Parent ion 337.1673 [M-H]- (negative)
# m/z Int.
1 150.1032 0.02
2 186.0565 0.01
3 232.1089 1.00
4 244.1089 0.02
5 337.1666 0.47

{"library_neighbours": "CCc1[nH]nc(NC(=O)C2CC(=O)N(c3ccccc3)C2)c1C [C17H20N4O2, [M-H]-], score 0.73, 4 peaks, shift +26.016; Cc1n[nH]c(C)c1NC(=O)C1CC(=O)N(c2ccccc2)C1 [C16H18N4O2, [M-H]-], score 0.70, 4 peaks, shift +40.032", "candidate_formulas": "C19H22N4O2 (+0.9 ppm), C12H22N10S (-1.1 ppm), C17H27N2O3P (-4.0 ppm), C18H26O6 (+4.8 ppm); 39 CHNOPSFCl formulas within 10 ppm", "formula": "C19H22N4O2", "precursor_ion": "C19H21N4O2-", "rdbe": "11", "smiles": "O=C(Nc1cc(C2CCCC2)[nH]n1)C1CC(=O)N(c2ccccc2)C1", "instrument": "Bruker timsTOF Pro 2", "collision_energy": "20 eV", "ccs": "204.1"}
